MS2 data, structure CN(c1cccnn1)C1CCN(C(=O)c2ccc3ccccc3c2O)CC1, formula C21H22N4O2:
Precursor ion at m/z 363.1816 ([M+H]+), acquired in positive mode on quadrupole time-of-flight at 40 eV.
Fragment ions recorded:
# LARGE, over 30%
84.0816 [C5H10N+]; 110.0720 [C5H8N3+]; 171.0449 [C11H7O2+]; 193.1455 [C10H17N4+]
# MEDIUM, 5 to 30%
112.0877; 176.1189 [C10H14N3+]
# SMALL, up to 5%
82.0659 [C5H8N+]; 143.0496 [C10H7O+]; 219.1247 [C11H15N4O+]
Ion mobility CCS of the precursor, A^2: 182.7
